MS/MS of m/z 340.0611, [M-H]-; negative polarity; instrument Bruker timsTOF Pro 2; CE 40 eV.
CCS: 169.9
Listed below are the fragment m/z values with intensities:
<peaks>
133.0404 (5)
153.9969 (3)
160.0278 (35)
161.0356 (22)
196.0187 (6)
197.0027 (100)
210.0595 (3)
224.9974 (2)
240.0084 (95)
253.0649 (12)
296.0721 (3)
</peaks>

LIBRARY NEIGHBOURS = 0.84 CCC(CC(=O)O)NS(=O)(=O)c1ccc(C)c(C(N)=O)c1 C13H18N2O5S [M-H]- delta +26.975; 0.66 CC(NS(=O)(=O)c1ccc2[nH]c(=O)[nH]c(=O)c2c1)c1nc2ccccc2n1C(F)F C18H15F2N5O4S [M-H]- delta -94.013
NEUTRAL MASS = 341.0682
CANDIDATE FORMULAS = C13H15N3O6S (+0.6 ppm), C11H17F2N3O3S2 (+1.3 ppm), C13H13ClFN5O3 (-2.1 ppm), C8H15F4N3O5S (+4.5 ppm), C7H15ClF3N5O5 (-8.8 ppm); 96 CHNOPSFCl formulas within 10 ppm
FORMULA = C13H15N3O6S
FRAGMENTS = 296.0721 C12H14N3O4S-; 240.0084 C8H6N3O4S-; 197.0027 C7H5N2O3S-; 196.0187 C7H6N3O2S-; 161.0356 C8H5N2O2-; 133.0404 C7H5N2O-
SMILES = CC(CNS(=O)(=O)c1ccc2[nH]c(=O)[nH]c(=O)c2c1)CC(=O)O
NAME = 4-(2,4-dioxo-1,2,3,4-tetrahydroquinazoline-6-sulfonamido)-3-methylbutanoic acid
